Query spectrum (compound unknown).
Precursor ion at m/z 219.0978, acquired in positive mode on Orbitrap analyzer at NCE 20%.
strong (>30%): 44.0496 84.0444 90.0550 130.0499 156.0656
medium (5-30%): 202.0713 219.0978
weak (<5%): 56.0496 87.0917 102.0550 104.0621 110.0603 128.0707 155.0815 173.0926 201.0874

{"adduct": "[M+H]+", "neutral_mass": "218.0903", "precursor_ion": "C8H15N2O5+", "fragments": "130.0499 C5H8NO3+, 90.0550 C3H8NO2+, 84.0444 C4H6NO+", "neutral_losses": "C5H7NO3 (pyroglutamic acid) to 90.0550", "formula": "C8H14N2O5", "rdbe": "3", "class": "Carboxylic acids and derivatives / Amino acids, peptides, and analogues", "groups": "carboxylic acid; amide; primary amine", "smiles": "CC(NC(=O)CCC(N)C(=O)O)C(=O)O", "name": "Gamma-Glutamylalanine"}
